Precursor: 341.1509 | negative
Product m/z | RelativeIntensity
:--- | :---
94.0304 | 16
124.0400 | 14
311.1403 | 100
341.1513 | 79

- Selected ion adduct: [M-H]-
- Possible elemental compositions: C19H22N2O4 (+0.6 ppm), C9H24Cl2N10 (+5.6 ppm), C16H26N2O4S (-9.2 ppm), C14H20F2N6O2 (-9.9 ppm); 58 CHNOPSFCl formulas within 10 ppm
- Molecular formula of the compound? C19H22N2O4
- What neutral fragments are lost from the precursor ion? CH2O (formaldehyde) to 311.1403
- Can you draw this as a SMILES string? COc1cc(=O)[nH]cc1C(=O)N1CCCC(CO)(c2ccccc2)C1
- Instrument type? Bruker timsTOF Pro 2
- Collision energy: 20 eV
- CCS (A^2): 188.0
